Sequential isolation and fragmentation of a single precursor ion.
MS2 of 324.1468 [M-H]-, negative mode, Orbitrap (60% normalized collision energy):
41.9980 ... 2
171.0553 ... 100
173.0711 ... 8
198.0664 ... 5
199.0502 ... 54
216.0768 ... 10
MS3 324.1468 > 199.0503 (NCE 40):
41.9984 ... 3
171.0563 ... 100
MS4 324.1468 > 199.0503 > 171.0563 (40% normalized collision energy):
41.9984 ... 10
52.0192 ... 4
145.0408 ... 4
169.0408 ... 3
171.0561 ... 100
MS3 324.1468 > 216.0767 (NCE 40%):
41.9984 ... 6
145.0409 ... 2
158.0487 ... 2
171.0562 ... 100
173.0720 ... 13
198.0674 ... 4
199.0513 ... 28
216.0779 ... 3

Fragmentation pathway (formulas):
C17H18N5O2- -(C6H11N3)-> C11H7N2O2- -(CO)-> C10H7N2O-
C17H18N5O2- -(C6H8N2)-> C11H10N3O2-
- what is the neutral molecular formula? C17H19N5O2
- SMILES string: Cc1n[nH]c(C)c1CNC(=O)CCc1nc(=O)c2ccccc2[nH]1
